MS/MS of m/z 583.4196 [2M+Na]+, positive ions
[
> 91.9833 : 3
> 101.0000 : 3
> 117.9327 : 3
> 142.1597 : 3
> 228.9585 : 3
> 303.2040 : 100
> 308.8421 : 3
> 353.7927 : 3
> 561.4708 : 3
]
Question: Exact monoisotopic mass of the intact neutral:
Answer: 280.2151
Question: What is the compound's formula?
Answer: C16H28N2O2
Question: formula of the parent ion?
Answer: C32H56N4NaO4+
Question: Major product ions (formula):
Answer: 303.2040 C16H28N2NaO2+; 142.1597 C9H20N+; 101.0000 C5H2NaO+
Question: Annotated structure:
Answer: C1(N2CC(C(=O)NCC3CCCOC3)C2)CCCCC1
Question: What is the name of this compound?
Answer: 1-cyclohexyl-N-[(oxan-3-yl)methyl]azetidine-3-carboxamide
Question: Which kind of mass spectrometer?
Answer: Bruker timsTOF Pro 2
Question: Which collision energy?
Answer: 20 eV
Question: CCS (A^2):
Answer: 255.4
